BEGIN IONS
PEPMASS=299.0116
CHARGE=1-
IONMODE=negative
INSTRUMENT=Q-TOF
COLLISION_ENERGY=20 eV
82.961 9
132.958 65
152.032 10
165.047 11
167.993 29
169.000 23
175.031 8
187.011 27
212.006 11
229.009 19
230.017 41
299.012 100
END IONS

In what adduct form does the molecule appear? [M-H]-
Formulas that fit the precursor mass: C9H8F4N2O3S (-1.0 ppm), C17H4F4O (-3.2 ppm), C12H10FO6P (-3.4 ppm); 70 CHNOPSFCl formulas within 10 ppm
Provide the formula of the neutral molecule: C9H8F4N2O3S
Exercise: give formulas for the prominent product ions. 230.017 C8H7FN2O3S-; 229.009 C8H6FN2O3S-; 212.006 C8H5FN2O2S-; 169.000 C7H4FNOS-; 167.993 C7H3FNOS-; 165.047 C8H6FN2O-; 132.958 CF3O2S-
Hydrogen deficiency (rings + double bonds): 5
Candidate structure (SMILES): NC(=O)CNc1ccc(F)cc1S(=O)(=O)C(F)(F)F
